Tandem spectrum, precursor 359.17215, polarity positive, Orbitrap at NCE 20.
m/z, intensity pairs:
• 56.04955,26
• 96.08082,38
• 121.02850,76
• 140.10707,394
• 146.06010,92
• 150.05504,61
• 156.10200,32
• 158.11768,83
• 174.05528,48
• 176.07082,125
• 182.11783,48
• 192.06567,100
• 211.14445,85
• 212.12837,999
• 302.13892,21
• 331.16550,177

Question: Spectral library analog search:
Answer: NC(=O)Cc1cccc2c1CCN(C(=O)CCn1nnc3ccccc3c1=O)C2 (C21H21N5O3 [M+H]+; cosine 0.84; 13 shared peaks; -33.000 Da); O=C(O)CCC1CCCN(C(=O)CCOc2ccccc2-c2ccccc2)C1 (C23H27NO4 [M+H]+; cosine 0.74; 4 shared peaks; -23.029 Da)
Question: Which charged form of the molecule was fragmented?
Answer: [M+H]+
Question: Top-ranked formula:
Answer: C18H22N4O4
Question: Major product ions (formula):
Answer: 212.12837 C11H18NO3+, 146.06010 C9H8NO+, 140.10707 C8H14NO+
Question: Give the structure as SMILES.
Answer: O=C(O)CCC1CCCN(C(=O)CCn2nnc3ccccc3c2=O)C1
